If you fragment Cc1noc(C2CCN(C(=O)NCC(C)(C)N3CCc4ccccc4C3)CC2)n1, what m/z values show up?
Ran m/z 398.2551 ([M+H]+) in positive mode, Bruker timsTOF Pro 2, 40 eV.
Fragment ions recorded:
265.167, 15 [C13H21N4O2+]; 231.150, 12 [C14H19N2O+]; 194.093, 100 [C9H12N3O2+]; 168.114, 17 [C8H14N3O+]; 151.088, 12 [C8H11N2O+]; 134.098, 24 [C9H12N+]; 123.093, 3 [C7H11N2+]; 112.077, 2 [C6H10NO+]
CCS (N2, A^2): 199.5
